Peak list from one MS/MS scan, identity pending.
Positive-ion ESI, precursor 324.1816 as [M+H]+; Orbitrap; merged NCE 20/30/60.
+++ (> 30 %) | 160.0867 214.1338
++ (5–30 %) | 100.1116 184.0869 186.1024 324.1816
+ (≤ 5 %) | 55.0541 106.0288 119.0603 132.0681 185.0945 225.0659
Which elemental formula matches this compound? C18H21N5O. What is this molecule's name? 1-methyl-2-(3-{[(6-methylpyridazin-3-yl)oxy]methyl}pyrrolidin-1-yl)-1H-1,3-benzodiazole. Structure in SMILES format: Cc1ccc(OCC2CCN(c3nc4ccccc4n3C)C2)nn1.
